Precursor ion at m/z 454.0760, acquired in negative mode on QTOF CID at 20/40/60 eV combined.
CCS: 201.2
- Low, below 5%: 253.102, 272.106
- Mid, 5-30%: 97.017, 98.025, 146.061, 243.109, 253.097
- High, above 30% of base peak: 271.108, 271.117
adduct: [M-H]-
formula: C22H22BrN3O3
smiles: c1(Br)ccccc1N1CC(C(=O)NC(C)c2ccc3c(c2)CCC(=O)N3)CC1=O
